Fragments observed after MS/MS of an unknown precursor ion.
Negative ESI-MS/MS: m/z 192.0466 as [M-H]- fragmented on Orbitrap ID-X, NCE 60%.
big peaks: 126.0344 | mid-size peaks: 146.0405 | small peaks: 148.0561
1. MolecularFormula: C10H8FNO2
2. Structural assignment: O=C(O)Cc1c[nH]c2ccc(F)cc12
3. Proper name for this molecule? 5-Fluoroindole-3-acetic acid
